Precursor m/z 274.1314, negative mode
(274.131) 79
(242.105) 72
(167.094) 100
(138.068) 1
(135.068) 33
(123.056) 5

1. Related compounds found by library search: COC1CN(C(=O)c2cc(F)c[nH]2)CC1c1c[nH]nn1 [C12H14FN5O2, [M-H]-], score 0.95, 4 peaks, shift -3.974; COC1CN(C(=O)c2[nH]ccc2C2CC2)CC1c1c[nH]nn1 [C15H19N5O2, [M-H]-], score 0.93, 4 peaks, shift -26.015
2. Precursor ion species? [M-H]-
3. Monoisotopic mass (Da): 275.1382
4. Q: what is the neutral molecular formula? C13H17N5O2
5. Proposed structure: COC1CN(C(=O)c2[nH]ccc2C)CC1c1c[nH]nn1
6. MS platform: Bruker timsTOF Pro 2
7. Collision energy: 20 eV
8. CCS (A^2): 164.3
